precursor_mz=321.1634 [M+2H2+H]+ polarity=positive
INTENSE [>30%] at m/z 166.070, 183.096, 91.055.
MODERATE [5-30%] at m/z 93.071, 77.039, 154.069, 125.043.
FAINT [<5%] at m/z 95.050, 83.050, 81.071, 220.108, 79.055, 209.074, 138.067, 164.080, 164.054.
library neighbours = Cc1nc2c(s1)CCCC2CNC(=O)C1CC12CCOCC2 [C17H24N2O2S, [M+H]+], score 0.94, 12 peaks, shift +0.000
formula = C17H20N2O2S
groups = carboxylic acid; secondary amine; benzene ring; thiazole
smiles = O=C(O)C1CCCCC1NCc1csc(-c2ccccc2)n1
instrument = Bruker timsTOF Pro 2
collision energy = 40 eV
ccs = 178.6
